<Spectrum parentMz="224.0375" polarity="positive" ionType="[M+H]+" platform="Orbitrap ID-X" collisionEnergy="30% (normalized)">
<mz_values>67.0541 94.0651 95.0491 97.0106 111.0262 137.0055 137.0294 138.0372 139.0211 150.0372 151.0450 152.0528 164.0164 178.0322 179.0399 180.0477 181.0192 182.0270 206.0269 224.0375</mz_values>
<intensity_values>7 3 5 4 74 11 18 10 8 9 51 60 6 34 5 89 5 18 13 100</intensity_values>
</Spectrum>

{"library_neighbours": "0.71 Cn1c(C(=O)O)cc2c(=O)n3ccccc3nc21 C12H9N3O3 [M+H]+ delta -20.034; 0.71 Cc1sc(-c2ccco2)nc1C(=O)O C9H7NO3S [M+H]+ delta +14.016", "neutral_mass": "223.0303", "candidate_formulas": "C10H9NO3S (-0.4 ppm), C8H11F2NS2 (+0.6 ppm), C8H3F2N5O (-1.5 ppm), C5H10ClN5OS (+3.4 ppm); 6 CHNOPSFCl formulas within 5 ppm", "formula": "C10H9NO3S", "precursor_ion": "C10H10NO3S+", "fragments": "180.0477 C9H10NOS+; 152.0528 C8H10NS+; 151.0450 C8H9NS+", "groups": "carboxylic acid, furan, thiazole", "smiles": "Cc1nc(-c2cc(C(=O)O)oc2C)cs1"}
